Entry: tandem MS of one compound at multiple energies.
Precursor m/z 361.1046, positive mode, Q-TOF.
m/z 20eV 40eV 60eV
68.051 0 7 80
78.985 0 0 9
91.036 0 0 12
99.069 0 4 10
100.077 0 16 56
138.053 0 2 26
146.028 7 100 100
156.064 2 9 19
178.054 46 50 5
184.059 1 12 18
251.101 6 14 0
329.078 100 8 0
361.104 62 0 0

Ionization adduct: [M+H]+
Formula: C12H19F3N2O5S
Top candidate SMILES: COC1CC(C(=O)N2CCC(O)(C(F)(F)F)C2)N(S(C)(=O)=O)C1
State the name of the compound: 1-[(2R,4S)-1-methanesulfonyl-4-methoxypyrrolidine-2-carbonyl]-3-(trifluoromethyl)pyrrolidin-3-ol
